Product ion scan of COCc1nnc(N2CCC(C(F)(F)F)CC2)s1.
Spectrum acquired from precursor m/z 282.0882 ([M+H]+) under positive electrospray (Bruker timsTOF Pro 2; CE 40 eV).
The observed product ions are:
strong (>30%): 97.045 [C6H6F+] 103.036 [C5H5F2+] 117.051 [C6H7F2+] 124.056 144.062 179.080 196.041 282.089 [C10H15F3N3OS+]
CCS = 156.6
